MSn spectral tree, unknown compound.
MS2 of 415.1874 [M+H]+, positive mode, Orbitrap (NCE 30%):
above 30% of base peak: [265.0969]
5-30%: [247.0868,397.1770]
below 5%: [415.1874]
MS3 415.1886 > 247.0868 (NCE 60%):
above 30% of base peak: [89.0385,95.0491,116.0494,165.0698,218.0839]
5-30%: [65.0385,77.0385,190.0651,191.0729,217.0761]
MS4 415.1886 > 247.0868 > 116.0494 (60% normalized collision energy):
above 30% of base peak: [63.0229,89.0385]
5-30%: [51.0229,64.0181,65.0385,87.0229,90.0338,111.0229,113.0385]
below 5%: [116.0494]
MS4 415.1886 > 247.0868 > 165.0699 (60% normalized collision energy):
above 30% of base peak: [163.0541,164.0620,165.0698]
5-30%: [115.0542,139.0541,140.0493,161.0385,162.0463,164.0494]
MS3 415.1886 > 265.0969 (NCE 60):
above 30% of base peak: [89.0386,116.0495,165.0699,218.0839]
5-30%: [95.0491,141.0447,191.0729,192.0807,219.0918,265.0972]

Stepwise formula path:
C23H23N6O2+ -(C7H12N4O)-> C16H11N2O+
1. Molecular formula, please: C23H22N6O2
2. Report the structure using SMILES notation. CN(C)C(=O)Cn1ccc(NC(=O)c2cc(-c3ccccc3)n(-c3ccccc3)n2)n1
